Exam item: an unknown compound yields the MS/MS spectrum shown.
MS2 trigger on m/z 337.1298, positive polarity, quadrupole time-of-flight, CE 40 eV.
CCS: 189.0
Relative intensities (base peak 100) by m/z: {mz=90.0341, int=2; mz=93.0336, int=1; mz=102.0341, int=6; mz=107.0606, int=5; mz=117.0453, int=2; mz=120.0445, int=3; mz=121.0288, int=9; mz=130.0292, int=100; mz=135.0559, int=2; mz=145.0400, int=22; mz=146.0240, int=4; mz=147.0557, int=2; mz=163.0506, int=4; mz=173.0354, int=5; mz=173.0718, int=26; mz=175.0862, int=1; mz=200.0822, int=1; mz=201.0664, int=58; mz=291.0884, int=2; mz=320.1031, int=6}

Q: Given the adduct [M+H]+, what is the neutral mass? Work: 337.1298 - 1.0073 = 336.1225 Da.
Of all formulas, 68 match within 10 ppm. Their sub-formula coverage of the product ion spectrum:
C18H16N4O3 +0.8 ppm, 100%
C11H16N10OS -1.2 ppm, 100%
C15H17FN4O4 -2.6 ppm, 100%
C13H17ClN8O +3.4 ppm, 100%
Tied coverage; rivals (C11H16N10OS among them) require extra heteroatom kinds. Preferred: C18H16N4O3, +0.8 ppm, RDBE 13.
Explained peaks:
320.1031 C18H14N3O3+, loss of ammonia (H3N)
201.0664 C11H9N2O2+, loss of C7H8N2O
173.0718 C10H9N2O+, loss of C8H8N2O2
173.0354 C9H5N2O2+, loss of C9H12N2O
146.0240 C8H4NO2+, loss of C10H13N3O
145.0400 C8H5N2O+, loss of C10H12N2O2
130.0292 C8H4NO+, loss of C10H13N3O2
107.0606 C6H7N2+, loss of C12H10N2O3
102.0341 C7H4N+, loss of C11H13N3O3
Proposed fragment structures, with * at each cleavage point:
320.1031 *C(=O)c1ccc(NC(=O)c2nn(CC)c(=O)c3ccccc23)cc1
201.0664 *C(=O)c1nn(CC)c(=O)c2ccccc12
173.0718 *c1nn(CC)c(=O)c2ccccc12
173.0354 *C(=O)c1nn(*)c(=O)c2ccccc12
Answer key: N-(4-carbamoylphenyl)-3-ethyl-4-oxo-3,4-dihydrophthalazine-1-carboxamide (C18H16N4O3); SMILES CCn1nc(C(=O)Nc2ccc(C(N)=O)cc2)c2ccccc2c1=O
